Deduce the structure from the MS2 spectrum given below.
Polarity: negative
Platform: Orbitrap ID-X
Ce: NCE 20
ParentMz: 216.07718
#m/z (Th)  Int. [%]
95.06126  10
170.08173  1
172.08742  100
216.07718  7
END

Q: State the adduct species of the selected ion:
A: [M-H]-
Q: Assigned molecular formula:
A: C11H11N3O2
Q: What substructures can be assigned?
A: carboxylic acid; pyridine; pyrazole
Q: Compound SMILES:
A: Cc1cc(C)n(-c2ccc(C(=O)O)cn2)n1
